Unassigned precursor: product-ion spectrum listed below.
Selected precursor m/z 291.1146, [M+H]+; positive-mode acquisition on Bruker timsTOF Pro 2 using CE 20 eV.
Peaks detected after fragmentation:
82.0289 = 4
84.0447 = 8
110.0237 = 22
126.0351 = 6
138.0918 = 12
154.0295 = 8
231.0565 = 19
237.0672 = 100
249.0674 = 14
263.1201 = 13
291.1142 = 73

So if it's [M+H]+, the molecule itself is 291.1146 - 1.0073 = 290.1073 Da.
Formula: C15H15FN2O3, +2.3 ppm, RDBE 9 (one of 40 candidates at 10 ppm).
Diagnostic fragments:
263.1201 C14H16FN2O2+, loss of carbon monoxide (CO)
249.0674 C12H10FN2O3+, loss of C3H6
237.0672 C11H10FN2O3+, loss of C4H6
231.0565 C12H8FN2O2+, loss of C3H8O
110.0237 C5H4NO2+, loss of C10H12FNO
Substructure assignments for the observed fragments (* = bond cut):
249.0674 *COc1cc(F)ccc1NC(=O)c1cc(C)no1
237.0672 *Oc1cc(F)ccc1NC(=O)c1cc(C)no1
110.0237 *C(=O)c1cc(C)no1
These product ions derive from Cc1cc(C(=O)Nc2ccc(F)cc2OCC2CC2)on1, molecular formula C15H15FN2O3.
